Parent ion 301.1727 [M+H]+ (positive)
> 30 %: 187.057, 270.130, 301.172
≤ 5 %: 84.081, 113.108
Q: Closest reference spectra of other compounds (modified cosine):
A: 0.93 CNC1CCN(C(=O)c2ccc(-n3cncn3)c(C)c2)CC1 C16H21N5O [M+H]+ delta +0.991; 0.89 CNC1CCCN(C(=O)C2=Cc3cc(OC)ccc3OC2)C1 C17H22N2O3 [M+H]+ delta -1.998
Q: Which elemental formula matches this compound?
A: C15H22F2N2O2
Q: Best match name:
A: [(1-{[3-(difluoromethoxy)-4-methoxyphenyl]methyl}pyrrolidin-2-yl)methyl](methyl)amine
Q: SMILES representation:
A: c1(OC(F)F)cc(CN2CCCC2CNC)ccc1OC
Q: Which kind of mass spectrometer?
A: Bruker timsTOF Pro 2
Q: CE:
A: 20 eV
Q: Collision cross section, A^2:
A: 165.8
